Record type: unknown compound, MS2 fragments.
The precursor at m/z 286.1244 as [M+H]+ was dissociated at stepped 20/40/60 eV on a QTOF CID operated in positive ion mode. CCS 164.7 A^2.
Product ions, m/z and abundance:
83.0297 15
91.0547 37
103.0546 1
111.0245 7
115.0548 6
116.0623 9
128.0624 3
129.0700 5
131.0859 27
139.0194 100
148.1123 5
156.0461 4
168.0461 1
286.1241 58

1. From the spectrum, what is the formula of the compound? C17H16FNO2
2. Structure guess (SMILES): O=C(c1ccc(O)cc1F)N1CC(Cc2ccccc2)C1
